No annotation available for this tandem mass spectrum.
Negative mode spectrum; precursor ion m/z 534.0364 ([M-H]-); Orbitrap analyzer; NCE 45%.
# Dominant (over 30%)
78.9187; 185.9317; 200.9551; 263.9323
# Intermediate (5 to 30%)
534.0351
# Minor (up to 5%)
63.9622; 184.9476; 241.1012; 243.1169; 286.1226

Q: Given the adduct [M-H]-, what is the neutral mass? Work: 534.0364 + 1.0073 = 535.0437 Da.
The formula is C27H22BrNO4S (-3.0 ppm, RDBE 17).
Reading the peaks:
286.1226 C20H16NO-, loss of C7H5BrO3S
263.9323 C7H7BrNO3S-, loss of C20H14O
243.1169 C19H15-, loss of C8H6BrNO4S
241.1012 C19H13-, loss of C8H8BrNO4S
78.9187 Br-, loss of C27H21NO4S; bromide
Substructures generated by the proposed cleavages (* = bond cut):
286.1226 *NC(=O)C=Cc1ccccc1Cc1ccc2ccccc2c1
263.9323 *NS(=O)(=O)c1cc(Br)ccc1OC
243.1169 *C=Cc1ccccc1Cc1ccc2ccccc2c1
241.1012 *C=Cc1ccccc1Cc1ccc2ccccc2c1
What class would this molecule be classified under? Phenylpropanoids and polyketides / Cinnamic acids and derivatives
ID: COc1ccc(Br)cc1S(=O)(=O)NC(=O)C=Cc1ccccc1Cc1ccc2ccccc2c1  FORMULA: C27H22BrNO4S
